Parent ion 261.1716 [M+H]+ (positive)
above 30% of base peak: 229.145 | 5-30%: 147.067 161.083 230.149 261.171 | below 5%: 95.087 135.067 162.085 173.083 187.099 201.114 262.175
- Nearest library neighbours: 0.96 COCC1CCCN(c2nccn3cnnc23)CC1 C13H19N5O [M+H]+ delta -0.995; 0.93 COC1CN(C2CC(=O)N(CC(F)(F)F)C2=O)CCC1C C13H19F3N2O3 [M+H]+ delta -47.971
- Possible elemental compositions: C11H21FN4O2 (-2.0 ppm), C14H20N4O (+2.4 ppm), C13H25ClN2O (-4.7 ppm), C9H20F4N4 (+7.4 ppm), C13H24O5 (+7.5 ppm); 8 CHNOPSFCl formulas within 10 ppm
- Formula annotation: C14H20N4O
- Major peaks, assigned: 229.145 C13H17N4+, 161.083 C8H9N4+, 147.067 C7H7N4+
- Compound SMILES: COCC1CCCN(c2nc(C)cc(C#N)n2)CC1
- Instrument: Bruker timsTOF Pro 2
- Energy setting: 20 eV
- Collision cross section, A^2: 162.8
